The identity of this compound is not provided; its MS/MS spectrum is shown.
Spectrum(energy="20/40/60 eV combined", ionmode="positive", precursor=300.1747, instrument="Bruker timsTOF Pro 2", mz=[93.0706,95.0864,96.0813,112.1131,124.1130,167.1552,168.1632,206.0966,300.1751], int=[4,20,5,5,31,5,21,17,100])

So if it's [M+H]+, the molecule itself is 300.1747 - 1.0073 = 299.1674 Da.
formula_candidates=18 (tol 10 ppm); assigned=C14H25N3O2S; error=+2.3 ppm; rdbe=4
Fragment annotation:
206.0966 C7H16N3O2S+, loss of C7H10
168.1632 C10H20N2+, loss of C4H6NO2S
167.1552 C10H19N2+, loss of C4H7NO2S
124.1130 C8H14N+, loss of C6H12N2O2S
112.1131 C7H14N+, loss of C7H12N2O2S
96.0813 C6H10N+, loss of C8H16N2O2S
95.0864 C7H11+, loss of C7H15N3O2S
Substructure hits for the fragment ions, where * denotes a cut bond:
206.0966 *N(C)CCN(*)S(=O)(=O)CCCC#N
168.1632 *N1CCN(C)C2(CCCCC2)C1
167.1552 *N1CCN(C)C2(CCCCC2)C1
112.1131 *N(C)C1(*)CCCCC1
Match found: C14H25N3O2S / O=S(=O)(CCCC#N)N1CCN(C)C2(CCCCC2)C1
